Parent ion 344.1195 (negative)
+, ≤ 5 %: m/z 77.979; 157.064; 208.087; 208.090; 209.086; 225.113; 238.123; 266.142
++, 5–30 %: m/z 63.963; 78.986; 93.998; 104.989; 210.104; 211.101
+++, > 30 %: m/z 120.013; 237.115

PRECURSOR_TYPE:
[M-H]-
So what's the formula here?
C16H19N5O2S
MS2 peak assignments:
237.115 C14H13N4-; 211.101 C9H15N4S-; 210.104 C13H12N3-; 120.013 C3H6NO2S-; 93.998 CH4NO2S-; 78.986 CH3O2S-; 77.979 CH2O2S-; 63.963 O2S-
Annotated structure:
CS(=O)(=O)NC1CN(c2nc(-c3cccnc3)nc3c2CCC3)C1
Name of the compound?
N-{1-[2-(pyridin-3-yl)-5H,6H,7H-cyclopenta[d]pyrimidin-4-yl]azetidin-3-yl}methanesulfonamide
Instrument:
Bruker timsTOF Pro 2
CE:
40 eV
Collision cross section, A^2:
191.0
